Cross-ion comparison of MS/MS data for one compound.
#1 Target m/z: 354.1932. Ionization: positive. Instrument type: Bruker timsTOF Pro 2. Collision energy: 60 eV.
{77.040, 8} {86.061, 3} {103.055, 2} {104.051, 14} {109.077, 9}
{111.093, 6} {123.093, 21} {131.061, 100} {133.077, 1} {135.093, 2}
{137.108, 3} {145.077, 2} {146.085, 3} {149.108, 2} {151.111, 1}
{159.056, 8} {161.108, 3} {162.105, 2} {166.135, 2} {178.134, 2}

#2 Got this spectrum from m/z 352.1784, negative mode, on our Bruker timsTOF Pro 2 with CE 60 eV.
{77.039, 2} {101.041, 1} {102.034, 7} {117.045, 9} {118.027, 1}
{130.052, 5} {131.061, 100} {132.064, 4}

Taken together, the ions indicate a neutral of 353.1859 from 354.1932 as [M+H]+; 353.1857 from 352.1784 as [M-H]-.
Candidate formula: C19H23N5O2. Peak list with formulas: from the [M+H]+ precursor, 159.056 C9H7N2O+; 131.061 C8H7N2+; 123.093 C7H11N2+; 109.077 C6H9N2+; 104.051 C7H6N+. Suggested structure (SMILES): Cc1nn(C)c(C)c1C1OCCC1NC(=O)Cc1n[nH]c2ccccc12.
